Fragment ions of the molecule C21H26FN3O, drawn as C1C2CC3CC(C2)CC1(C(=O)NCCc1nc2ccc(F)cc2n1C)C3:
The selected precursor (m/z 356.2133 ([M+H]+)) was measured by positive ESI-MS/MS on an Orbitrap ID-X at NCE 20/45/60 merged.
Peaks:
         Peak m/z RelativeIntensity
          79.0539                 3
          93.0696                 5
         107.0852                 4
         132.0807                 2
         135.1167                54
         138.0660                 5
         175.1230                 3
         177.0823               100
         219.1490                 2
         356.2131                33
